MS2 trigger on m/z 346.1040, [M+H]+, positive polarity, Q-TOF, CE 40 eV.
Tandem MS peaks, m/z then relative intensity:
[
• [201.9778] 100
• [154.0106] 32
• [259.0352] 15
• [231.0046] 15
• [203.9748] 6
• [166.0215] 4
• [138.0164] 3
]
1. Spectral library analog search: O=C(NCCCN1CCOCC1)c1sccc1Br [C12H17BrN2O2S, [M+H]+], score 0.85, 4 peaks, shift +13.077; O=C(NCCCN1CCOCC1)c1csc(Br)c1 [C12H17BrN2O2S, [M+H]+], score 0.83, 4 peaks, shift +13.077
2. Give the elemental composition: C14H17F2N3O3S
3. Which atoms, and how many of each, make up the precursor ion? C14H18F2N3O3S+
4. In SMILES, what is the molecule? CCN(CC(=O)NC(C)C)S(=O)(=O)c1c(F)cc(C#N)cc1F
